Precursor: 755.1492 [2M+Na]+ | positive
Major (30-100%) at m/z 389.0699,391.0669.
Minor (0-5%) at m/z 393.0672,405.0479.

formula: C17H19ClN2O3S
instrument: Bruker timsTOF Pro 2
collision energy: stepped 20/40/60 eV
ccs: 244.1
